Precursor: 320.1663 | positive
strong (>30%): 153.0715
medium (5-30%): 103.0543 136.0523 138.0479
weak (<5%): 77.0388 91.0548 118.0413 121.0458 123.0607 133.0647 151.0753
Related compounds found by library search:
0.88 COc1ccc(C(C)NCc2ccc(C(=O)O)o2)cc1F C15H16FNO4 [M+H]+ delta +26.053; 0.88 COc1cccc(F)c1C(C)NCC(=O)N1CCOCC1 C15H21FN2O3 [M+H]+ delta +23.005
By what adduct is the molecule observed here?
[M+H]+
What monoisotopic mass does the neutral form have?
319.1584
Formula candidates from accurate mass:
C11H22FN7OS (-0.1 ppm), C18H22FNO3 (+2.0 ppm), C16H24F3NS (+2.7 ppm), C16H19F2N5 (-5.7 ppm), C13H25N3O4S (+7.7 ppm); 27 CHNOPSFCl formulas within 10 ppm
Which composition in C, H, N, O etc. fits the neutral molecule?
C18H22FNO3
Main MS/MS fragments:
153.0715 C9H10FO+; 138.0479 C8H7FO+; 136.0523 C8H8O2+; 133.0647 C9H9O+; 123.0607 C8H8F+; 103.0543 C8H7+
Do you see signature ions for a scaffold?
77.0388 = phenyl
Elucidated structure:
COc1ccc(C(C)NCc2cccc(OC)c2OC)c(F)c1
Common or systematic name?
[(2,3-dimethoxyphenyl)methyl][1-(2-fluoro-4-methoxyphenyl)ethyl]amine
Which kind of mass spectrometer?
Bruker timsTOF Pro 2
Which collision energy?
40 eV
Collision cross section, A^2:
175.1
